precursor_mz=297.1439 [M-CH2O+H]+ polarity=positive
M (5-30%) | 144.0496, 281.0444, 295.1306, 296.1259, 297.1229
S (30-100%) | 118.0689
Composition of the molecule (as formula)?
C16H23FN2O2S
Best-matching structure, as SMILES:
COC(c1ccccc1F)C(C)NC(=O)N1CCCSCC1
Instrument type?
Bruker timsTOF Pro 2
Which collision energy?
20 eV
CCS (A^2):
163.1
